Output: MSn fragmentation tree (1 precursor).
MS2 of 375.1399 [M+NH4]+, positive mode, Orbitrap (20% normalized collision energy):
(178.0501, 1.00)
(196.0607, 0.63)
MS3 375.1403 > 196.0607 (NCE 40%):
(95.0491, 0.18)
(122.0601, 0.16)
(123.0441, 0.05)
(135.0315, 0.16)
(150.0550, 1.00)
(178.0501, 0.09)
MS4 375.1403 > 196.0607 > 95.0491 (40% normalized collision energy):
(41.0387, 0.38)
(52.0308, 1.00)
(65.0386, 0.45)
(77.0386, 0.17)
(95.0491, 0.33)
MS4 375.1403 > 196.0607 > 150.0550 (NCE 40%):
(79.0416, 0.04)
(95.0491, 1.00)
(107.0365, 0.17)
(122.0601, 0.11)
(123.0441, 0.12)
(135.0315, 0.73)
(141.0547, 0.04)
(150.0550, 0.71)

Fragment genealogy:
C15H23N2O9+ -(C6H13NO5)-> C9H10NO4+ -(C3H3NO3)-> C6H7O+
C15H23N2O9+ -(C6H13NO5)-> C9H10NO4+ -(CH2O2)-> C8H8NO2+
Based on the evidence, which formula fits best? C15H19NO9
Class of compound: Organic oxygen compounds > Organooxygen compounds > Carbohydrates and carbohydrate conjugates
Resolved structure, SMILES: COc1ccc2c(c1)OC(OC1OC(CO)C(O)C(O)C1O)C(=O)N2
What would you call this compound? (2S,3R,4S,5S,6R)-2-[[(2R)-3-hydroxy-7-methoxy-2H-1,4-benzoxazin-2-yl]oxy]-6-(hydroxymethyl)oxane-3,4,5-triol
